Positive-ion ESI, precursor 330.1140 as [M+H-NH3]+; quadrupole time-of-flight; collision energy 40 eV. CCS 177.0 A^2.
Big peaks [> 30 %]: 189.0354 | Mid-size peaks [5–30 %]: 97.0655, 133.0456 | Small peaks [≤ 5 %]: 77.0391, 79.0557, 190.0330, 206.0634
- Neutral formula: C18H19FN2O4
- Neutral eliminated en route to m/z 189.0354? C7H11NO2
- What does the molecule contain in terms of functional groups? amide, benzene ring, furan, aryl fluoride
- Structure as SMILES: NC(=O)C1(CNC(=O)c2ccc(-c3ccccc3F)o2)CCOCC1
